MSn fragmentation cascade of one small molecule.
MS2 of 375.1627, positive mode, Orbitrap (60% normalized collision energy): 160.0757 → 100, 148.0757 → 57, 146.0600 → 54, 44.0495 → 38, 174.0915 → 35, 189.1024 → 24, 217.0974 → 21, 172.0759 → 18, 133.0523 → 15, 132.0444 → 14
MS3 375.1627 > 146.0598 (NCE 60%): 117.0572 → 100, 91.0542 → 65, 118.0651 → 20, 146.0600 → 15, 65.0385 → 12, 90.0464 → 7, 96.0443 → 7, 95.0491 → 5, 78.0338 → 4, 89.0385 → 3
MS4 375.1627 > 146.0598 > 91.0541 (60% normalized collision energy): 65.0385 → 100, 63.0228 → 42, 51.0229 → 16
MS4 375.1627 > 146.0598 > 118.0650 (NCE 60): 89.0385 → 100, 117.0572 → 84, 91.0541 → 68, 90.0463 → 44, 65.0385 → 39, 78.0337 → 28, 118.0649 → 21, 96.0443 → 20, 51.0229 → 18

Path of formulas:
C19H21F2N4O2+ -(C10H13F2N3O)-> C9H8NO+ -(C2HNO)-> C7H7+
C19H21F2N4O2+ -(C10H13F2N3O)-> C9H8NO+ -(CO)-> C8H8N+
ADDUCT	[M+H]+
FORMULA	C19H20F2N4O2
SMILES	CC(NC(=O)N1CC2CC(C1)c1cccc(=O)n1C2)c1c(F)cncc1F
